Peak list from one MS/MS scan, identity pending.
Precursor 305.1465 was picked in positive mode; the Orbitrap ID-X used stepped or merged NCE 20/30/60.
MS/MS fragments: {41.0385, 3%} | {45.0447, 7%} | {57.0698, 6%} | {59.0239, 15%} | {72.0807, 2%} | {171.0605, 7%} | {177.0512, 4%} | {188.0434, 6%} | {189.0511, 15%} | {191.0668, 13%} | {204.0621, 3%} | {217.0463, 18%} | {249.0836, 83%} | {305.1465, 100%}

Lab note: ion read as [M+H]+, so M = 305.1465 - 1.0073 = 304.1392 Da.
We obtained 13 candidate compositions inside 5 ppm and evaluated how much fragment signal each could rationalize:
C12H24N4OS2 +0.2 ppm, 81%
C17H18F2N2O +1.7 ppm, 100%
C7H16F4N8O +3.0 ppm, 97%
C11H20N4O6 +3.1 ppm, 84%
The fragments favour C17H18F2N2O (+1.7 ppm; RDBE 9).
Consistent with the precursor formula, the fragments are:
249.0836 C13H11F2N2O+, loss of butene (C4H8)
217.0463 C13H7F2O+, loss of C4H12N2
191.0668 C12H9F2+, loss of C5H10N2O
189.0511 C12H7F2+, loss of C5H12N2O
188.0434 C12H6F2+, loss of C5H13N2O
171.0605 C12H8F+, loss of C5H11FN2O
59.0239 CH3N2O+, loss of C16H16F2
57.0698 C4H9+, loss of C13H10F2N2O; butyl cation
45.0447 CH5N2+, loss of C16H14F2O
Fragment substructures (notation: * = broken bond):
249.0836 *NNC(=O)c1ccc(-c2cccc(F)c2F)cc1
217.0463 *C(=O)c1ccc(-c2cccc(F)c2F)cc1
191.0668 *c1ccc(-c2cccc(F)c2F)cc1
189.0511 *c1ccc(-c2cccc(F)c2F)cc1
Formula C17H18F2N2O - structure C(CC)CNNC(=O)c1ccc(-c2cccc(F)c2F)cc1.
